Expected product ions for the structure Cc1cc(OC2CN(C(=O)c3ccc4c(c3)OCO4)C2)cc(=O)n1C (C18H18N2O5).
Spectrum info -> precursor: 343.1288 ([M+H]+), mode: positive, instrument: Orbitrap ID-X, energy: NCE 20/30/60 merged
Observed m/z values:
# +++ (>30%)
149.0231 [C8H5O3+]
# ++ (5-30%)
343.1283 [C18H19N2O5+], 204.0655 [C11H10NO3+], 178.0862 [C10H12NO2+], 288.0869, 152.0705 [C8H10NO2+]
# + (<5%)
148.0389 [C8H6NO2+], 174.0549 [C10H8NO2+], 121.0280 [C7H5O2+], 174.0912, 146.0960 [C10H12N+], 140.0705 [C7H10NO2+]
